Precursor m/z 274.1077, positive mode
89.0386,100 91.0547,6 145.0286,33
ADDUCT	[M+H]+
NEUTRAL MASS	273.1001
FORMULA	C15H15NO4
PRECURSOR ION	C15H16NO4+
FRAGMENTS	145.0286 C9H5O2+, 91.0547 C7H7+, 89.0386 C7H5+
RDBE	9
SMILES	O=C(NC1CCC(C(=O)O)C1)c1cc2ccccc2o1
INSTRUMENT	Bruker timsTOF Pro 2
COLLISION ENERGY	60 eV
CCS	161.4
